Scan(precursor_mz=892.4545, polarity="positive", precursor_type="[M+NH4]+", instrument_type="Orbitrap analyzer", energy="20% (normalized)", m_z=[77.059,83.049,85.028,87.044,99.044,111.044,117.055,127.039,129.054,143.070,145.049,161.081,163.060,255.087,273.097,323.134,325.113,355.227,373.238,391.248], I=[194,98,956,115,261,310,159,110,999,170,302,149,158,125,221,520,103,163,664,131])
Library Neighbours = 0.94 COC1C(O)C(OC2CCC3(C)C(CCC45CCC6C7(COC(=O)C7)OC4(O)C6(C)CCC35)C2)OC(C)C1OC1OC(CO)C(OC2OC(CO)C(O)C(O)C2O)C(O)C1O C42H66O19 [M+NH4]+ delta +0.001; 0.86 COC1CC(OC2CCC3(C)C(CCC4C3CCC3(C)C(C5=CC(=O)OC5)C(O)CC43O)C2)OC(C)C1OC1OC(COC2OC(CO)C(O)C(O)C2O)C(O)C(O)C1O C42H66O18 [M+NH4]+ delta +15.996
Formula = C42H66O19
Smiles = COC1C(O)C(OC2CCC3(C)C(CCC4C3CCC35COC6(COC(=O)C6)C3CCC45O)C2)OC(C)C1OC1OC(CO)C(OC2OC(CO)C(O)C(O)C2O)C(O)C1O
